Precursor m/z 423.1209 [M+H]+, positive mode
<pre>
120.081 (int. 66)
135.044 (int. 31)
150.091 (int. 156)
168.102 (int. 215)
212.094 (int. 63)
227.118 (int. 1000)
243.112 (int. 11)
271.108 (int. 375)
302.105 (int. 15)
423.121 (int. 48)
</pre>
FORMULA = C22H19ClN4O3
FRAGMENTS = 227.118 C14H15N2O+; 150.091 C9H12NO+; 120.081 C8H10N+
SMILES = COc1c(C)cnc(Cn2cccc(-c3nc(-c4ccccc4Cl)no3)c2=O)c1C
INSTRUMENT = Orbitrap ID-X
COLLISION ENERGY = 30% (normalized)
